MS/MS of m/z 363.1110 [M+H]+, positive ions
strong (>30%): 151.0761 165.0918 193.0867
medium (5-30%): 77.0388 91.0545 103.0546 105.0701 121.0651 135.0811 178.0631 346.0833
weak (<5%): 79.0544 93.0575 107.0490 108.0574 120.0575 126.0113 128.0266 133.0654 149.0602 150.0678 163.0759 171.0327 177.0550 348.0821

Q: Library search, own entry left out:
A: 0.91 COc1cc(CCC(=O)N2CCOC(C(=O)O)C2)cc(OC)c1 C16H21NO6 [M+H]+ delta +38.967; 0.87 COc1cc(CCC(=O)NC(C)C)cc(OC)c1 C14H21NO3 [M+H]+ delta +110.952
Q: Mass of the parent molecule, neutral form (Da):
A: 362.1033
Q: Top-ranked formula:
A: C18H19ClN2O4
Q: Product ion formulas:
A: 346.0833 C18H17ClNO4+; 193.0867 C11H13O3+; 165.0918 C10H13O2+; 151.0761 C9H11O2+; 121.0651 C8H9O+; 105.0701 C8H9+; 91.0545 C7H7+; 77.0388 C6H5+
Q: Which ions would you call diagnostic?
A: 91.0545 = benzyl/tropylium, 77.0388 = phenyl
Q: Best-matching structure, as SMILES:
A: COc1cc(CCC(=O)Nc2ccc(Cl)c(C(N)=O)c2)cc(OC)c1
Q: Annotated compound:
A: 2-chloro-5-[3-(3,5-dimethoxyphenyl)propanamido]benzamide
Q: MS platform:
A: Bruker timsTOF Pro 2
Q: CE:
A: 20/40/60 eV combined
Q: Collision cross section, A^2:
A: 178.1
